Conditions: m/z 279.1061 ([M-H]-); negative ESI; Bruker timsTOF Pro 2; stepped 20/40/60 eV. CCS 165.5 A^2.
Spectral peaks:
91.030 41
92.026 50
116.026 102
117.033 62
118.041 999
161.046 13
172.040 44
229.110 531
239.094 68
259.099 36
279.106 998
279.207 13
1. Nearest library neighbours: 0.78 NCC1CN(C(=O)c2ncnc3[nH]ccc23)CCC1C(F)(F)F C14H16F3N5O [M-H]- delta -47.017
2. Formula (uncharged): C13H14F2N4O
3. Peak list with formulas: 259.099 C13H12FN4O-, 239.094 C13H11N4O-, 229.110 C12H13N4O-, 118.041 C6H4N3-, 116.026 C6H2N3-
4. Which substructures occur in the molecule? amide, pyrimidine
5. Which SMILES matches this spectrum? CC1(C)C(CNC(=O)c2ncnc3[nH]ccc23)C1(F)F
